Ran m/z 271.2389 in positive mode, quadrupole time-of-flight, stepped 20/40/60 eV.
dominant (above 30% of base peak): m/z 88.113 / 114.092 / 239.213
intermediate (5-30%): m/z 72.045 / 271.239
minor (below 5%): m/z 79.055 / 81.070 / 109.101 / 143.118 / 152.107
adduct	[M+H]+
neutral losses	CH4O (methanol) to 239.213
formula	C15H30N2O2
smiles	CCN(C(=O)NCCC1CCC(OC)CC1)C(C)C
